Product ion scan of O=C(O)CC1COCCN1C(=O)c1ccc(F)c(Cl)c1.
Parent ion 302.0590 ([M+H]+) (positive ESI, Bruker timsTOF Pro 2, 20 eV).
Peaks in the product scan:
86.0607;22 C4H8NO+ / 156.9854;100 C7H3ClFO+ / 200.0279;5 C9H8ClFNO+ / 242.0383;100 C11H10ClFNO2+ / 284.0489;27 C13H12ClFNO3+ / 302.0595;8 C13H14ClFNO4+
CCS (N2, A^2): 162.7
